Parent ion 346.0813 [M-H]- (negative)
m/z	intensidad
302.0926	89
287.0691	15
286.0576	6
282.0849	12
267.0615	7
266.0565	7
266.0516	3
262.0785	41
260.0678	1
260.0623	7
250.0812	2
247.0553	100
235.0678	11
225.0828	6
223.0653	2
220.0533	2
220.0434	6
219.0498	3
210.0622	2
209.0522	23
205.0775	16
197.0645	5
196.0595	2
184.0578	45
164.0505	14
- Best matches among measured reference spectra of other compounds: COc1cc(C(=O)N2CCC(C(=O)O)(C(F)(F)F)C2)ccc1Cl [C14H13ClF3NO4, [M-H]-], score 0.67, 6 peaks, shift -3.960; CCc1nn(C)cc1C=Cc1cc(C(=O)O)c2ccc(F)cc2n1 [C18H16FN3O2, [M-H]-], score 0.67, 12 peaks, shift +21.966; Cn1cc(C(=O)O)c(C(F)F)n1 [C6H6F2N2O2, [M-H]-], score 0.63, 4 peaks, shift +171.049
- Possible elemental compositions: C17H12F3N3O2 (+1.2 ppm), C22H15ClFN (+2.5 ppm), C11H23ClFN3O2S2 (-5.3 ppm), C10H15FN7O4P (-6.2 ppm), C15H20ClFNO3P (+9.3 ppm); 91 CHNOPSFCl formulas within 10 ppm
- Suggest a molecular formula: C17H12F3N3O2
- Identify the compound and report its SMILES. c1(C=Cc2cn(C)nc2C(F)F)cc(C(=O)O)c2ccc(F)cc2n1
- State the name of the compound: 2-{2-[3-(difluoromethyl)-1-methyl-1H-pyrazol-4-yl]ethenyl}-7-fluoroquinoline-4-carboxylic acid
- Which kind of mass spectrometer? Bruker timsTOF Pro 2
- Which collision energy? 40 eV
- CCS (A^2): 188.0
